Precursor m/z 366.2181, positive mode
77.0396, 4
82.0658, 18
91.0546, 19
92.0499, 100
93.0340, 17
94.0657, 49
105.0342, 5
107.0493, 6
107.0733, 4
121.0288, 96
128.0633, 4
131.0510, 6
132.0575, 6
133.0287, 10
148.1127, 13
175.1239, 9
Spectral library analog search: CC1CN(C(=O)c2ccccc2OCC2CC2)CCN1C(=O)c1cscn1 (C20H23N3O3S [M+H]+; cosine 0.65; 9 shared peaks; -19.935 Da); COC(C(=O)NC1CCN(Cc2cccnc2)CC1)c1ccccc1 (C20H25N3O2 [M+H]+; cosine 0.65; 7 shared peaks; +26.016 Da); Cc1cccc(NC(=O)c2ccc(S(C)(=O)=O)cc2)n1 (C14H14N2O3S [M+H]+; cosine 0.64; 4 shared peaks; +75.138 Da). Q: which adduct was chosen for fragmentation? [M+H]+. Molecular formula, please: C22H27N3O2. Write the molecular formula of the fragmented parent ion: C22H28N3O2+. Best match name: 2-(cyclopropylmethoxy)-N-{1-[(pyridin-3-yl)methyl]piperidin-4-yl}benzamide. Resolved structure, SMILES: C(Oc1ccccc1C(=O)NC1CCN(Cc2cccnc2)CC1)C1CC1. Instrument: Bruker timsTOF Pro 2. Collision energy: 60 eV. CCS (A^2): 191.7.
